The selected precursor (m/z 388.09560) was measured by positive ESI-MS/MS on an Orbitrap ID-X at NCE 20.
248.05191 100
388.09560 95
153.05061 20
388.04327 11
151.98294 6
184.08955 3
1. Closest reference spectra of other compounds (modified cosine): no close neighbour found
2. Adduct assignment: [M+H]+
3. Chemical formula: C16H19F2N3O2S2
4. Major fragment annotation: 153.05061 C9H7F2+, 151.98294 C3H6NO2S2+
5. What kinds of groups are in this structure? sulfonamide, thioether, benzene ring, imidazole, aryl fluoride
6. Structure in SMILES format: Cc1nc(S(=O)(=O)N2CCSC(c3cc(F)ccc3F)CC2)cn1C
